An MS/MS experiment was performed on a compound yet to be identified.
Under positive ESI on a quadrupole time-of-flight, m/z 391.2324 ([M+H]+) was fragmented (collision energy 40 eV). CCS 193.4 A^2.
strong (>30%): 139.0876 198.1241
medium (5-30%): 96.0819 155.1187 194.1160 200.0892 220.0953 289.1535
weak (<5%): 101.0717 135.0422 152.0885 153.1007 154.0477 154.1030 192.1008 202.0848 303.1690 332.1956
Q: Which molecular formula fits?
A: C18H29F3N4O2
Q: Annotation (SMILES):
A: CNC(=O)CN1CCC(NC(=O)N2CCC(C(F)(F)F)C3(CCC3)C2)CC1
